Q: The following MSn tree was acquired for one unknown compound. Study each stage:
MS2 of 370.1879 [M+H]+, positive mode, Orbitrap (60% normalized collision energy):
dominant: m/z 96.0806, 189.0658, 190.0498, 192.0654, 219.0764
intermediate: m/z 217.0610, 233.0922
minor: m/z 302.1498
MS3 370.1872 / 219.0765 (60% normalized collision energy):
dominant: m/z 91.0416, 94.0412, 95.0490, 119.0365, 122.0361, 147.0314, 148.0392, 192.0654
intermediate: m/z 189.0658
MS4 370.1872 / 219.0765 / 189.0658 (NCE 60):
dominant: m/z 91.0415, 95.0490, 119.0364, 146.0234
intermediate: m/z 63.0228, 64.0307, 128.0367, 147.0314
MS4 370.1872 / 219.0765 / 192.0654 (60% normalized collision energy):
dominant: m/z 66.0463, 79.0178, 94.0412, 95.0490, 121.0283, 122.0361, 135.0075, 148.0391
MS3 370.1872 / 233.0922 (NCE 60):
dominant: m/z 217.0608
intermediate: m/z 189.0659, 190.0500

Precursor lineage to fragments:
C19H24N5O3+, minus C8H13N3 gives C11H11N2O3+, minus CH2O gives C10H9N2O2+
C19H24N5O3+, minus C8H13N3 gives C11H11N2O3+, minus CHN gives C10H10NO3+
C19H24N5O3+, minus C7H11N3 gives C12H13N2O3+
Which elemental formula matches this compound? C19H23N5O3. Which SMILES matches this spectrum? COc1cc2nc(CN3CCCC(n4ccnc4)C3)[nH]c(=O)c2cc1OC.
